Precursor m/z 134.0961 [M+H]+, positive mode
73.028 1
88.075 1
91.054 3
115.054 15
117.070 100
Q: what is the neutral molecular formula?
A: C9H11N
Q: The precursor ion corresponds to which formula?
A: C9H12N+
Q: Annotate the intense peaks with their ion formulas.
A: 117.070 C9H9+; 91.054 C7H7+
Q: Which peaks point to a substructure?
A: 91.054 = benzyl/tropylium
Q: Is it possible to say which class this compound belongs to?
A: Organonitrogen compounds / Amines
Q: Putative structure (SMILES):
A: NC1CC1c1ccccc1
Q: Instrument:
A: Orbitrap ID-X
Q: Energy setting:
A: 20% (normalized)
